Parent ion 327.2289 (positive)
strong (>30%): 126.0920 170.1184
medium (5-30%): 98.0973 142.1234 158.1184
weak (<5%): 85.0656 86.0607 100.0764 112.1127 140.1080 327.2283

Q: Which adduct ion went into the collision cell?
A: [M+H]+
Q: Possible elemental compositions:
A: C18H26N6 (-0.8 ppm), C17H30N2O4 (+3.3 ppm), C15H27FN6O (-4.3 ppm), C11H31N6O3P (+6.4 ppm); 19 CHNOPSFCl formulas within 10 ppm
Q: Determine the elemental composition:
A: C17H30N2O4
Q: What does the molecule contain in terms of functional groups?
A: ester; amide; tertiary amine; piperidine; morpholine
Q: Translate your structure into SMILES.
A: CC1CCCCN1C(=O)COC(=O)CCCCN1CCOCC1
Q: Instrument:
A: Bruker timsTOF Pro 2
Q: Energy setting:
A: 40 eV
Q: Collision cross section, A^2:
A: 175.0
